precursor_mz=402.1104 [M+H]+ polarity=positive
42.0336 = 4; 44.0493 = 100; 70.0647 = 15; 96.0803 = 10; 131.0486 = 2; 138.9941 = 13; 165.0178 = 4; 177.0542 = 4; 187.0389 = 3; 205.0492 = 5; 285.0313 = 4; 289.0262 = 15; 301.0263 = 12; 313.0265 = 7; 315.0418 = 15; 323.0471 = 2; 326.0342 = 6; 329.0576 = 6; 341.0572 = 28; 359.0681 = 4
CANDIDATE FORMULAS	C17H16ClF4N5 (+0.2 ppm), C21H20ClNO5 (+0.3 ppm), C11H20F5N3O5S (-3.1 ppm), C14H22F2NO8P (-5.0 ppm); 91 CHNOPSFCl formulas within 5 ppm
FORMULA	C21H20ClNO5
DIAGNOSTIC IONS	70.0647 = pyrrolinium (proline/pyrrolidine immonium)
CLASS	Phenylpropanoids and polyketides > Flavonoids > Flavones
GROUPS	phenol, alcohol, tertiary amine, benzene ring, pyrrolidine, aryl chloride
NAME	riviciclib
SMILES	CN1CCC(c2c(O)cc(O)c3c(=O)cc(-c4ccccc4Cl)oc23)C1CO
INSTRUMENT	Orbitrap ID-X
COLLISION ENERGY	60% (normalized)
